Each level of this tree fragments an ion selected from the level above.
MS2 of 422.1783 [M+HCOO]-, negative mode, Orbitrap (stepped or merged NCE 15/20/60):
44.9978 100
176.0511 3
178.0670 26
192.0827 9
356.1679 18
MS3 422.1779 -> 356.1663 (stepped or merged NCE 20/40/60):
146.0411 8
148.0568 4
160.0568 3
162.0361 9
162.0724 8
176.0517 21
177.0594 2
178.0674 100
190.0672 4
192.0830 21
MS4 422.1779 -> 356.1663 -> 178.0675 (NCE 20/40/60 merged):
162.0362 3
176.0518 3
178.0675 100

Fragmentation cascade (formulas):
C22H26F2NO5- -(CH3FO2)-> C21H23FNO3- -(C11H14O2)-> C10H9FNO-
Q: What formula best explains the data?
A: C21H25F2NO3
Q: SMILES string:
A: N(CC(O)c1ccc(OC(C)C)cc1)C(=O)CC(C)c1ccc(F)cc1F
